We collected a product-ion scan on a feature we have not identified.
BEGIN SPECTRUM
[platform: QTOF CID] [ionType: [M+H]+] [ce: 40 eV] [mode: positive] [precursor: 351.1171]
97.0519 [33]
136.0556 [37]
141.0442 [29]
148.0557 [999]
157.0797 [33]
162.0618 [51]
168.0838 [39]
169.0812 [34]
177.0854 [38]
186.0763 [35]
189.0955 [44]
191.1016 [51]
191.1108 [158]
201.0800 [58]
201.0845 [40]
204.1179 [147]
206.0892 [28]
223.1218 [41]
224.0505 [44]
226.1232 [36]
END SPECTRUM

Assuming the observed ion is [M+H]+, M is 351.1171 - 1.0073 = 350.1098 Da.
Formula: C17H19FN2O3S, -0.6 ppm, RDBE 9 (one of 103 candidates at 10 ppm).
Major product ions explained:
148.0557 C9H7FN+, loss of C8H13NO3S
136.0556 C8H7FN+, loss of C9H13NO3S
97.0519 C5H7NO+, loss of C12H13FNO2S
Suggested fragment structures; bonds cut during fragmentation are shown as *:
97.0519 *Cc1cc(C)on1
Structure: Cc1cc(CS(=O)(=O)N2CC3(CCCC3)c3cccc(F)c32)no1 (C17H19FN2O3S).
